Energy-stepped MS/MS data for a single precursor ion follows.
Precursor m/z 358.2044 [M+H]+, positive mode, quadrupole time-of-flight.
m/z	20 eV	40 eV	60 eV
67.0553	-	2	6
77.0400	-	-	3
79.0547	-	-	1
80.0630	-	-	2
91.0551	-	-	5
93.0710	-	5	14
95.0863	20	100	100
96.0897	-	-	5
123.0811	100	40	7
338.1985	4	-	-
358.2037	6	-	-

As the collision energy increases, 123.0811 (C8H11O+) gives way to 95.0863 (C7H11+) as the dominant ion.
Molecular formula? C19H24FN5O. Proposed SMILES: CC1(F)CN(C(=O)C23CCCCC2C3)CCN(c2cnc(C#N)cn2)C1.
